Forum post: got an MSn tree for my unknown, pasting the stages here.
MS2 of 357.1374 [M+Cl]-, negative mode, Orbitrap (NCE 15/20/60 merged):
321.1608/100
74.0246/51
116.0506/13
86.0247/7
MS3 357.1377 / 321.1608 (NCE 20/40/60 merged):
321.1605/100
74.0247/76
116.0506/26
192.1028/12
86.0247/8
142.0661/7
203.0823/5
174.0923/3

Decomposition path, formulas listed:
C20H22ClN2O2-, minus ClH gives C20H21N2O2-
Question: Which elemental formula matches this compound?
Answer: C20H22N2O2
Question: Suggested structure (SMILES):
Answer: CC(CNC(Cc1c[nH]c2ccccc12)C(=O)O)c1ccccc1
Question: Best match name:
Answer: N-(2-phenylpropyl)tryptophan
